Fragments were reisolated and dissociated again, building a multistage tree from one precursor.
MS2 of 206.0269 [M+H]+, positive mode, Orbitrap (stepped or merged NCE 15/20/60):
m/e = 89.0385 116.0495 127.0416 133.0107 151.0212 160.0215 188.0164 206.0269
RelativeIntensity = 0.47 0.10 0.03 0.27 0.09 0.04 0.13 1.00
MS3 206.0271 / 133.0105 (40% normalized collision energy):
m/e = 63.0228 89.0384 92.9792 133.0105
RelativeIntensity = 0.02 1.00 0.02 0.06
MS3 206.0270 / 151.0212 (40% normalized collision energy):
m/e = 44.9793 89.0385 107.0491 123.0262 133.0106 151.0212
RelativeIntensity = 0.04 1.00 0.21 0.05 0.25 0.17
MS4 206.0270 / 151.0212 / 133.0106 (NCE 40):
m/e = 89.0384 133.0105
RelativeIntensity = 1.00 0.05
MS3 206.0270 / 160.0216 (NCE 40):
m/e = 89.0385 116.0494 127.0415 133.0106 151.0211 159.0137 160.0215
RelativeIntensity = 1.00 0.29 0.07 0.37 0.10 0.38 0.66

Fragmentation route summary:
C10H8NO2S+, minus C2HNO gives C8H7OS+, minus H2O gives C8H5S+
C10H8NO2S+, minus CH2O2 gives C9H6NS+
What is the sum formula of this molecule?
C10H7NO2S
Structure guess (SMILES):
O=C(O)c1ncsc1-c1ccccc1
